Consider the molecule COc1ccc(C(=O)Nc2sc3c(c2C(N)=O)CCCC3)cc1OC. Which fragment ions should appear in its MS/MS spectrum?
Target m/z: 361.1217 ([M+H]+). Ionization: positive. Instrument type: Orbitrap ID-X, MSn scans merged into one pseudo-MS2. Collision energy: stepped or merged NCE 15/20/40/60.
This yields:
Low abundance, <5%: m/z 77.0385 [C6H5+], 95.0490 [C6H7O+], 122.0362 [C7H6O2+]
Less abundant, 5-30%: m/z 66.0464, 79.0541 [C6H7+], 155.0703
Abundant, >30%: m/z 165.0548 [C9H9O3+], 344.0953 [C18H18NO4S+]
